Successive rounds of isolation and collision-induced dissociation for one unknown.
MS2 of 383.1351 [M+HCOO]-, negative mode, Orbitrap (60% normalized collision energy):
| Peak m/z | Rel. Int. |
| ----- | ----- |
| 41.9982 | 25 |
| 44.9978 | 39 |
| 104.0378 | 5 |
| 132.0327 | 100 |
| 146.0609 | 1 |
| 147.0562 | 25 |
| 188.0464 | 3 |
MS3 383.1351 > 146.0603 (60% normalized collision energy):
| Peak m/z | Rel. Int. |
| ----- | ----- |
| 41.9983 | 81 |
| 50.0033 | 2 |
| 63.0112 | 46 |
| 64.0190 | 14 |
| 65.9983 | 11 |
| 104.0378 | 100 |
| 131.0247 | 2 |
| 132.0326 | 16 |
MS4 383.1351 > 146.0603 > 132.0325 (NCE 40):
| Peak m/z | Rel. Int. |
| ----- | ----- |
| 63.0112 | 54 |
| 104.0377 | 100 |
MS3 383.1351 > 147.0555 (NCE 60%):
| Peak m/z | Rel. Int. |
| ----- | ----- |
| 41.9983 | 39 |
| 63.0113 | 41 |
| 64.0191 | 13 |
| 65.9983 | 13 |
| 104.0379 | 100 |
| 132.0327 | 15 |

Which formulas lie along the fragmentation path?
C19H19N4O5- -(C10H11N3O4)-> C9H8NO-
C19H19N4O5- -(C11H12N2O4)-> C8H7N2O-
1. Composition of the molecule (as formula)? C18H18N4O3
2. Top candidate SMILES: COc1ccn2ncc(C(=O)NC(Cc3ccccc3)C(N)=O)c2c1
